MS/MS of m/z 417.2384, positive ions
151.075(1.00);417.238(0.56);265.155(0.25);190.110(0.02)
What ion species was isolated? [M+H]+
Formula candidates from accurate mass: C23H32N2O5 (0.0 ppm), C18H35F3N2O3S (-2.2 ppm), C22H37ClO5 (-4.4 ppm), C22H35F2O3P (+4.7 ppm); 43 CHNOPSFCl formulas within 5 ppm
MolecularFormula: C23H32N2O5
Predicted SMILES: COc1ccc(OC)c(COCC(O)CN2CCN(c3ccccc3OC)CC2)c1
Which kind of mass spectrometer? Orbitrap ID-X
Which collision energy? NCE 20
